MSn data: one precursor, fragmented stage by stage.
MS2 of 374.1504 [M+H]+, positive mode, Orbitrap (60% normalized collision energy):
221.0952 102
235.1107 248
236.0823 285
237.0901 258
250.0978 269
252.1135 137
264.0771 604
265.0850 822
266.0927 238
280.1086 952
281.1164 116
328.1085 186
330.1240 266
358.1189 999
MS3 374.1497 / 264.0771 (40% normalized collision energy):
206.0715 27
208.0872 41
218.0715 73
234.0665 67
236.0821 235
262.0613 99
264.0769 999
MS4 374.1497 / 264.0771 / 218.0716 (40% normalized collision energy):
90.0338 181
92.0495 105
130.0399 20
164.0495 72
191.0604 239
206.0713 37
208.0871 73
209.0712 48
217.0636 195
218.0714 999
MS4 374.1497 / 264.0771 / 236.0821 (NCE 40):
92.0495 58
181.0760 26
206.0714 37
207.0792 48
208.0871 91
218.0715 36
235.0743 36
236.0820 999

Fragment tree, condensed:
C22H20N3O3+, minus C7H10O gives C15H10N3O2+, minus CH2O2 gives C14H8N3+
C22H20N3O3+, minus C7H10O gives C15H10N3O2+, minus CO gives C14H10N3O+
- So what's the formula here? C22H19N3O3
- Any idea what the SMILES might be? c1c(OC)c(OC)cc2ncnc(Nc3ccc(Oc4ccccc4)cc3)c12
